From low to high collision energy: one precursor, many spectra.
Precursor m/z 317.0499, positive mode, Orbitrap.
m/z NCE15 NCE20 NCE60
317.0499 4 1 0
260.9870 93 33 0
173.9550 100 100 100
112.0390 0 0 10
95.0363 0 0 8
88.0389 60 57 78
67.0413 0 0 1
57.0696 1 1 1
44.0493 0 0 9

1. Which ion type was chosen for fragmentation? [M+H]+
2. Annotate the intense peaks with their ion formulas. 260.9870 C8H10BrN2O3+; 173.9550 C5H5BrNO+; 112.0390 C5H6NO2+; 88.0389 C3H6NO2+
3. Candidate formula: C12H17BrN2O3
4. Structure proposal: C(C)(C)(C)OC(=O)NCCOc1cncc(Br)c1
